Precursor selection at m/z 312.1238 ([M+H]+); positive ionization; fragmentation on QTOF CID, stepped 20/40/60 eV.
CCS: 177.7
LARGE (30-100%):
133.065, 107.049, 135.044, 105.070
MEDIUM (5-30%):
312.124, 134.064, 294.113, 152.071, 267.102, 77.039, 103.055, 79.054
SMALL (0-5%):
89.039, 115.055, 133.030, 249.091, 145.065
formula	C18H17NO4
groups	carboxylic acid, amide, benzene ring
smiles	O=C(O)c1ccc(CNC(=O)C2CCOc3ccccc32)cc1
